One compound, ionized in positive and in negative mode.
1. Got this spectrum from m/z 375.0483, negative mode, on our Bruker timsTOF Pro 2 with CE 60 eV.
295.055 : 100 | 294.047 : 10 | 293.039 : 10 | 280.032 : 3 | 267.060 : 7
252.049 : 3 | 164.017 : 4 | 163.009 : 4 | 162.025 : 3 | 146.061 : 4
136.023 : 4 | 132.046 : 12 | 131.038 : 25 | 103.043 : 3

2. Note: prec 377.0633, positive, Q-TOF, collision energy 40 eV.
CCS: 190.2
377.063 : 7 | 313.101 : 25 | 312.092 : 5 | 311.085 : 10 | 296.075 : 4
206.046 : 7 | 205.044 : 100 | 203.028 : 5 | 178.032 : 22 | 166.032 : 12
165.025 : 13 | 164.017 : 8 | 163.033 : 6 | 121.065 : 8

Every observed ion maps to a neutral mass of 376.0556 from 375.0483 as [M-H]-, 376.0560 from 377.0633 as [M+H]+.
What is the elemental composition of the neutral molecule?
C17H16N2O4S2
Product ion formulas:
from the [M-H]- precursor, 295.055 C16H11N2O2S-, 294.047 C16H10N2O2S-, 267.060 C15H11N2OS-, 163.009 C8H5NOS-, 162.025 C8H6N2S-
Can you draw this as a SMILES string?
COc1cccc(Cc2nc3sc4c(c3c(=O)[nH]2)CCS(=O)(=O)C4)c1
